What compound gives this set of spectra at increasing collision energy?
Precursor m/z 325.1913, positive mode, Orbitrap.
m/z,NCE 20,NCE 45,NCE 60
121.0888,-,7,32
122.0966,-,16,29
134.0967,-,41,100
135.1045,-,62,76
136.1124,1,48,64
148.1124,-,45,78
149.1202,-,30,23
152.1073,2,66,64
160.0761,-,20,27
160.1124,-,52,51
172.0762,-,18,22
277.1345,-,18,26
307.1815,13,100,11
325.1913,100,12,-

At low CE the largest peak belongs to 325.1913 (C20H25N2O2+); by high CE, 134.0967 (C9H12N+) is largest.
Question: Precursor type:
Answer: [M]+
Question: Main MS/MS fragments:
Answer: 307.1815 C20H23N2O+; 277.1345 C18H17N2O+; 160.1124 C11H14N+; 160.0761 C10H10NO+; 152.1073 C9H14NO+; 149.1202 C10H15N+; 148.1124 C10H14N+; 136.1124 C9H14N+
Question: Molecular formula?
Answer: C20H25N2O2+
Question: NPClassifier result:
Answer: Alkaloids > Tryptophan alkaloids
Question: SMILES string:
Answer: CC=C1C[N+]2(C)C3CC1C(CO)C2Cc1c3[nH]c2ccc(O)cc12
Question: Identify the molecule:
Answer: Spegatrine
Question: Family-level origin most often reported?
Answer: Apocynaceae
